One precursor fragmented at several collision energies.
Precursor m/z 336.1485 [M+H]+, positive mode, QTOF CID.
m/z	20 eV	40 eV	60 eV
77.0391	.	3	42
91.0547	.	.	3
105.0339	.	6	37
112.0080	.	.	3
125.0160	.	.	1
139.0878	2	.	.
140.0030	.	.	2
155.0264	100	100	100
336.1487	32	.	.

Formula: C17H22ClN3O2
Smiles: O(C)c1ccc(CN2CCCC(c3nnc(C)o3)C2C)cc1Cl
